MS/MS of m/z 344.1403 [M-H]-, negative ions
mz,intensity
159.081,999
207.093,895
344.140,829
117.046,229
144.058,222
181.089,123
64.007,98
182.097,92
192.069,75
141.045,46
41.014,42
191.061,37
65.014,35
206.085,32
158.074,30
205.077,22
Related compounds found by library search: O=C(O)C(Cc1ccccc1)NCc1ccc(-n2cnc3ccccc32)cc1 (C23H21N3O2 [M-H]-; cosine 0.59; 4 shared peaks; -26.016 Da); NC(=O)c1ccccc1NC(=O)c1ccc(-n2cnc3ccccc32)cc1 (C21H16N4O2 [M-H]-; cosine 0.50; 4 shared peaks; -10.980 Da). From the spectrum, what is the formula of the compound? C21H19N3O2. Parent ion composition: C21H18N3O2-. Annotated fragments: 182.097 C13H12N-; 181.089 C13H11N-; 144.058 C10H8O-; 117.046 C7H5N2-; 64.007 C3N2-. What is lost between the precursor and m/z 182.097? C8H6N2O2. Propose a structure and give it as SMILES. c1cccc(-c2ccc(C(=O)N3CC(c4nc(C5CC5)no4)C3)cc2)c1. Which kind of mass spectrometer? Orbitrap ID-X, MSn scans merged into one pseudo-MS2. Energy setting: merged NCE 20/40/60.
